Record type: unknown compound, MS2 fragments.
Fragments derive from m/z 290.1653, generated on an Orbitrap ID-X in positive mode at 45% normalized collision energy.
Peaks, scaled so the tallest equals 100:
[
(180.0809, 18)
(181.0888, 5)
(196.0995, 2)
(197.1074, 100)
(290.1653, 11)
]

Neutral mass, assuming [M+H]+: 290.1653 - 1.0073 = 289.1580 Da.
Within 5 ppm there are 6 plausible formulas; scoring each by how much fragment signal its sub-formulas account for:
C19H19N3 +0.4 ppm, 100%
C9H17F2N9 +1.8 ppm, 100%
C16H20FN3O -3.5 ppm, 86%
Coverage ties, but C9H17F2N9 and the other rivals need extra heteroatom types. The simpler C19H19N3 is right (+0.4 ppm; RDBE 12).
MS2 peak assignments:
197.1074 C13H13N2+, loss of C6H7N
181.0888 C13H11N+, loss of C6H9N2
180.0809 C13H10N+, loss of C6H10N2
Candidate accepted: Nc1ccc(C(c2ccc(N)cc2)c2ccc(N)cc2)cc1, C19H19N3.
